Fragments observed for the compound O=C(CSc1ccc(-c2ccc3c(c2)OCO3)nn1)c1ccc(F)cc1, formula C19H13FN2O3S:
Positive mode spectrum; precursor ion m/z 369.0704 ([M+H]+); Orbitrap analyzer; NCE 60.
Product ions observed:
mass | abundance | annotation
109.0448 | 85 | C7H6F+
123.0240 | 100 | C7H4FO+
123.0347 | 13 | 
143.0603 | 6 | C9H7N2+
146.0186 | 7 | 
146.0362 | 28 | 
159.0440 | 7 | 
199.0501 | 9 | C11H7N2O2+
201.0658 | 11 | C11H9N2O2+
203.0161 | 14 | 
232.0301 | 48 | C11H8N2O2S+
245.0379 | 9 | C12H9N2O2S+
